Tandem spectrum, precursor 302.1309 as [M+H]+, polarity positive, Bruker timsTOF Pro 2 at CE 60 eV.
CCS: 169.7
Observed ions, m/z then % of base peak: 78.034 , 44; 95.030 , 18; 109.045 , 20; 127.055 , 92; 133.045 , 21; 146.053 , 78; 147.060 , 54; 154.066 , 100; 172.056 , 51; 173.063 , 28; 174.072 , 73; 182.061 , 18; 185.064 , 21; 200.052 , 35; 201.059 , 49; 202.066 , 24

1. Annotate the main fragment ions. 201.059 C12H8FNO+, 174.072 C11H9FN+, 172.056 C11H7FN+
2. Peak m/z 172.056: C11H7FN+
3. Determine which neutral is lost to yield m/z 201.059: C4H9N2O
4. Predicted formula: C16H16FN3O2
5. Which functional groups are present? urea; benzene ring; pyridine; aryl fluoride
6. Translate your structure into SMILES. O=C(NCc1cccnc1Oc1cccc(F)c1)N1CCC1
